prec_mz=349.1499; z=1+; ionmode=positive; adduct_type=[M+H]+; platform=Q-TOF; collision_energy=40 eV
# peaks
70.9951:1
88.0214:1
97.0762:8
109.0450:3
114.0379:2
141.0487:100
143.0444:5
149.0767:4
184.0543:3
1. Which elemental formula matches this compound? C17H21FN4OS
2. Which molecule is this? 1-{[2-(dimethylamino)-1,3-thiazol-4-yl]methyl}-3-{[1-(2-fluorophenyl)cyclopropyl]methyl}urea
3. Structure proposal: CN(C)c1nc(CNC(=O)NCC2(c3ccccc3F)CC2)cs1
